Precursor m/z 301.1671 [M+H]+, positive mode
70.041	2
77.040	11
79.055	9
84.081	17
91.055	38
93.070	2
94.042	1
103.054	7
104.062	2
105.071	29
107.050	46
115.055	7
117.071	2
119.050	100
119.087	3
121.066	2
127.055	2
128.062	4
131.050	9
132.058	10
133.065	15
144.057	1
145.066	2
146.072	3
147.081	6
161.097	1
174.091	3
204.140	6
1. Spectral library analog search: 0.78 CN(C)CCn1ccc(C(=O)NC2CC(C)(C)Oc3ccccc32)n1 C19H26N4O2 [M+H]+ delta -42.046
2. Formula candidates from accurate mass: C11H23F3N4S (+0.9 ppm), C16H20N4O2 (+4.0 ppm), C11H26FN2O4P (-5.3 ppm); 25 CHNOPSFCl formulas within 10 ppm
3. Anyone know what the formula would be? C16H20N4O2
4. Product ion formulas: 132.058 C7H6N3+, 107.050 C7H7O+, 84.081 C5H10N+, 79.055 C6H7+, 77.040 C6H5+
5. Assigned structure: O=C(NC1CCC(Cc2nnc(C)o2)C1)c1cccnc1C
6. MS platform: Bruker timsTOF Pro 2
7. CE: 60 eV
8. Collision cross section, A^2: 179.4
